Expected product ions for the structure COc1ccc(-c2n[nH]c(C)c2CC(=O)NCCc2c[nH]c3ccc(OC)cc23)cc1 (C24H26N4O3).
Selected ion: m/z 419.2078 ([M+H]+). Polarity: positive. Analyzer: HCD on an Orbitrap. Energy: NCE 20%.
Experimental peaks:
INTENSE [> 30 %]: 419.2081 [C24H27N4O3+], 174.0914 [C11H12NO+] | MODERATE [5–30 %]: 246.1237 [C13H16N3O2+], 229.0972 [C13H13N2O2+], 201.1023 [C12H13N2O+], 191.1180 [C11H15N2O+] | FAINT [≤ 5 %]: 402.1813 [C24H24N3O3+], 173.0834 [C11H11NO+]
